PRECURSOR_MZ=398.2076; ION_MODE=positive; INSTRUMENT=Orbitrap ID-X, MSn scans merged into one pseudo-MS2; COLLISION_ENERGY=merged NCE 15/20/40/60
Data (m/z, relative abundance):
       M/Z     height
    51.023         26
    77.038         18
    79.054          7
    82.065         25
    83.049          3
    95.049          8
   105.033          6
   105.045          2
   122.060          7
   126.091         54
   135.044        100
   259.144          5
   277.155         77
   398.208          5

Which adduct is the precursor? [M+H]+. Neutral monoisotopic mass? 397.2002. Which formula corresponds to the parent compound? C22H27N3O4. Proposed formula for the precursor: C22H28N3O4+. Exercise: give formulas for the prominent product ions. 277.155 C15H21N2O3+; 135.044 C8H7O2+; 126.091 C7H12NO+; 122.060 C7H8NO+; 95.049 C6H7O+; 82.065 C5H8N+; 77.038 C6H5+; 51.023 C4H3+. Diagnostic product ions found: 135.044 = methylenedioxybenzyl or methoxybenzoyl; 77.038 = phenyl. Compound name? N-[(2H-1,3-BENZODIOXOL-5-YL)METHYL]-2-[1-(3,5-DIMETHYL-1H-PYRROLE-2-CARBONYL)PIPERIDIN-4-YL]ACETAMIDE. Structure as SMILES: c1cc(CNC(=O)CC2CCN(C(=O)c3[nH]c(C)cc3C)CC2)cc2c1OCO2.
